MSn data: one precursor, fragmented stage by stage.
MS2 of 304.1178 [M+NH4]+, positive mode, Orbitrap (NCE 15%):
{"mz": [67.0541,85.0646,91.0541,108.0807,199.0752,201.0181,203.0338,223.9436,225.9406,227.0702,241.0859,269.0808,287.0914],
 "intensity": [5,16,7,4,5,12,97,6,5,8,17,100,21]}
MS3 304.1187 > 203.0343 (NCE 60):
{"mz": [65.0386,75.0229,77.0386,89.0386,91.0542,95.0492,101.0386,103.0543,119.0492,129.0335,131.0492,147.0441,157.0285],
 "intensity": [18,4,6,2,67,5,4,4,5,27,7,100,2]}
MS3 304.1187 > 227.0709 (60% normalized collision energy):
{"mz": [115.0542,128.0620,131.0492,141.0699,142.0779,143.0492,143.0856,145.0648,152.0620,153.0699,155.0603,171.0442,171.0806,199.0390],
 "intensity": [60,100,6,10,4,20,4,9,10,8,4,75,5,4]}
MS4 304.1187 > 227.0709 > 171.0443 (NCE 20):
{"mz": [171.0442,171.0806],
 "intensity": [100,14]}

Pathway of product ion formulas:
C16H18NO5+ -(C5H11NO)-> C11H7O4+
C16H18NO5+ -(C2H7NO2)-> C14H11O3+ -(C3H4O)-> C11H7O2+
1. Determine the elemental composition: C16H14O5
2. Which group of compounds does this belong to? Furanocoumarins
3. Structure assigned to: Heraclenin
4. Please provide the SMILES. CC1(C)OC1COc1c2occc2cc2ccc(=O)oc12
